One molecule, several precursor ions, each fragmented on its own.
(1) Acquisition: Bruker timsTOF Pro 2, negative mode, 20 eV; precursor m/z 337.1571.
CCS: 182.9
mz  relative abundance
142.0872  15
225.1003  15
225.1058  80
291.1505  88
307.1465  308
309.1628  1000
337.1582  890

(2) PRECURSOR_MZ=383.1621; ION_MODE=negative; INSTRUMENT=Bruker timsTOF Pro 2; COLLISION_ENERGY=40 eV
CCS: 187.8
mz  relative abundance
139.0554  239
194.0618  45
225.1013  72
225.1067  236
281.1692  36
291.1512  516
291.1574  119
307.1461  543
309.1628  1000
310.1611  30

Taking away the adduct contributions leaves 338.1644 from 337.1571 as [M-H]-; 338.1639 from 383.1621 as [M+HCOO]-.
formula: C17H23FN2O4
fragments: from the [M+HCOO]- precursor, 309.1628 C16H22FN2O3-; 307.1461 C16H20FN2O3-; 291.1512 C16H20FN2O2-; 225.1013 C14H13N2O-; 194.0618 C10H9FNO2-
smiles: c1cc(F)c(COC)cc1CNC(=O)CN1CCCCC(O)C1=O
